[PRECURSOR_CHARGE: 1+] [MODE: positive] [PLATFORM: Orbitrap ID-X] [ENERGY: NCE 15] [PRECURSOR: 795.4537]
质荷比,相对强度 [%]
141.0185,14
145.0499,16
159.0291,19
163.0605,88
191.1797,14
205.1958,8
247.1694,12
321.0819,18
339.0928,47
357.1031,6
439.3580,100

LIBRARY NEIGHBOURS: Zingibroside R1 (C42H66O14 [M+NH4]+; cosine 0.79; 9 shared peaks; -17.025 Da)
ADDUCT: [M+H]+
FORMULA: C42H66O14
RDBE: 10
NP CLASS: Terpenoids; Triterpenoids; Oleanane triterpenoids
NAME: Calenduloside G
SMILES: CC1(C)CCC2(C(=O)O)CCC3(C)C(=CCC4C5(C)CCC(OC6OC(C(=O)O)C(O)C(OC7OC(CO)C(O)C(O)C7O)C6O)C(C)(C)C5CCC43C)C2C1
MAIN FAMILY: Araliaceae
